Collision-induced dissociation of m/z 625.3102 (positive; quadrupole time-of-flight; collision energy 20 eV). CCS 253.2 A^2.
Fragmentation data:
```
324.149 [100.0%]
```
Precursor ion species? [2M+Na]+. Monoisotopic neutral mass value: 301.1602. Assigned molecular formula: C14H21F2N3O2.
